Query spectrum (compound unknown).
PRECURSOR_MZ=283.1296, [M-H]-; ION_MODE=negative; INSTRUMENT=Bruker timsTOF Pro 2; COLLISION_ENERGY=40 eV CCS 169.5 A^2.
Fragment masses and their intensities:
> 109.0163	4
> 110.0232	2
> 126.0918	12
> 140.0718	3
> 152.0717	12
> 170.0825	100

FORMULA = C13H20N2O5
SMILES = CC(C)N1CC(C(=O)N2CCOCC2C(=O)O)CC1=O
NAME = 4-[5-oxo-1-(propan-2-yl)pyrrolidine-3-carbonyl]morpholine-3-carboxylic acid
